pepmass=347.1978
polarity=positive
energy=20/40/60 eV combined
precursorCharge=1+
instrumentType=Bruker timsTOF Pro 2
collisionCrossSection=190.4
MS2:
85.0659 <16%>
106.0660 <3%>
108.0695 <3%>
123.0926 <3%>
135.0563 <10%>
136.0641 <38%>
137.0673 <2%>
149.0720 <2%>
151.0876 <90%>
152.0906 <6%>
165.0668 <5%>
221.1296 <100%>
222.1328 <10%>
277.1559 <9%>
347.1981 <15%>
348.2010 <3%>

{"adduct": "[M+H]+", "formula": "C19H26N2O4", "smiles": "CN1C(=O)C(C)(C)COc2ccc(NC(=O)CC3CCCCO3)cc21"}
